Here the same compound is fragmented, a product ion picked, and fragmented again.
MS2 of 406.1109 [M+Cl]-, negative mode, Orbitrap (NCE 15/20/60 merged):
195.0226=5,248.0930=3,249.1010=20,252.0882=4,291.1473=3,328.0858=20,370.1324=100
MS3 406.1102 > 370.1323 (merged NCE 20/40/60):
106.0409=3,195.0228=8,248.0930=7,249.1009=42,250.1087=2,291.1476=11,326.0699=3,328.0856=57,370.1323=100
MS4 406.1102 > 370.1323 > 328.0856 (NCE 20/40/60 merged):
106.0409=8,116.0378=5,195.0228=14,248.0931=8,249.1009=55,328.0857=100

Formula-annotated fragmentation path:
C18H21ClN5O2S- -(ClH)-> C18H20N5O2S-
Elemental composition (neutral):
C18H21N5O2S
Which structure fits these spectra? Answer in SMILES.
n1(C(C)C)c(-c2ccnc(Nc3ccc(S(C)(=O)=O)cc3)n2)cnc1C
